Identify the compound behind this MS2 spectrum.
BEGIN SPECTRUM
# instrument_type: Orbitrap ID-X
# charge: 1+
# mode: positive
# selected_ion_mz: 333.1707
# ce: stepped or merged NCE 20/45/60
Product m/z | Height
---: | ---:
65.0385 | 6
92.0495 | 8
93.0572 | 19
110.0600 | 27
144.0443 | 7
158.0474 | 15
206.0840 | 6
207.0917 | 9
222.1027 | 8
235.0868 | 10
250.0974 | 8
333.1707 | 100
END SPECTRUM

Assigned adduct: [M+H]+. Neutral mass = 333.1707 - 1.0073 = 332.1634 Da.
How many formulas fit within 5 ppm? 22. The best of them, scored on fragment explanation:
C10H18F2N10O +0.3 ppm, 90%
C20H20N4O -0.9 ppm, 100%
C12H24N6O3S +1.1 ppm, 62%
C12H22ClFN8 -1.7 ppm, 59%
C17H21FN4O2 -4.3 ppm, 66%
C20H20N4O is favoured by the fragmentation data (-0.9 ppm; RDBE 13).
The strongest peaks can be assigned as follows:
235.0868 C15H11N2O+, loss of C5H10N2
222.1027 C14H12N3+, loss of C6H9NO
207.0917 C14H11N2+, loss of C6H10N2O
206.0840 C14H10N2+, loss of C6H11N2O
110.0600 C6H8NO+, loss of C14H13N3
93.0572 C6H7N+, loss of C14H14N3O
92.0495 C6H6N+, loss of C14H15N3O
Hence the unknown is CCCCc1nnc(-c2cc3ccccc3n2Cc2ccccn2)o1, corresponding to C20H20N4O.
